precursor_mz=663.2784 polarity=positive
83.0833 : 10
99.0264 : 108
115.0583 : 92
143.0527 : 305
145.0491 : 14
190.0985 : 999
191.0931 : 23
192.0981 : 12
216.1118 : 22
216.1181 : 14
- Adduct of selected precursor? [2M+H]+
- So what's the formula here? C17H21N3O2S
- Precursor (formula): C34H43N6O4S2+
- Fragment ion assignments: 190.0985 C10H12N3O+, 143.0527 C7H11OS+, 115.0583 C6H11S+, 99.0264 C5H7S+
- What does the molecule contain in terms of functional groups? amide, thioether, benzene ring, imidazole
- Known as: N-[3-(5-methyl-2-oxo-2,3-dihydro-1H-imidazol-1-yl)phenyl]-2-(thian-4-yl)acetamide
- SMILES: Cc1c[nH]c(=O)n1-c1cccc(NC(=O)CC2CCSCC2)c1
- Instrument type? Bruker timsTOF Pro 2
- CE: 60 eV
- CCS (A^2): 264.6
